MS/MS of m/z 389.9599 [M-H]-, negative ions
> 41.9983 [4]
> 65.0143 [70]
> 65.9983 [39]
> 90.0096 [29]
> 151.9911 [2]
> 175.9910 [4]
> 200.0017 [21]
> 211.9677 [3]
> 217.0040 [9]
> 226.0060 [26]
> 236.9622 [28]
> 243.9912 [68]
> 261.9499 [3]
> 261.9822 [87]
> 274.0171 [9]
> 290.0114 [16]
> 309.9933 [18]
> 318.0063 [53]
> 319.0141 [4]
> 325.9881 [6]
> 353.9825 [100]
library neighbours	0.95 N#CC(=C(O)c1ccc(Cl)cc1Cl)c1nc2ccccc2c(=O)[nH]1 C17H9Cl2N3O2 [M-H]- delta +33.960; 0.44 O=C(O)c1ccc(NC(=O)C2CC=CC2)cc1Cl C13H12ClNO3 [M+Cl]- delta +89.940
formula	C17H8Cl3N3O2
diagnostic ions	41.9983 = cyanate
rdbe	14
smiles	N#CC(=C(O)c1ccc(Cl)cc1Cl)c1nc2cc(Cl)ccc2c(=O)[nH]1
name	Ciliobrevin D
instrument	Orbitrap ID-X
collision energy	NCE 60
